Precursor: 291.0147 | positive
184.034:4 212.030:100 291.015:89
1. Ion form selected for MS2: [M+H-H2O]+
2. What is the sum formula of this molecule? C14H12O4S2
3. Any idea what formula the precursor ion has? C14H11O3S2+
4. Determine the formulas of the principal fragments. 212.030 C13H8OS+; 184.034 C12H8S+
5. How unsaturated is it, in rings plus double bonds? 9
6. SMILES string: CS(=O)(=O)c1ccc(Sc2ccccc2C(=O)O)cc1
7. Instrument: Bruker timsTOF Pro 2
8. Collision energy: 20 eV
9. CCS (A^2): 161.5
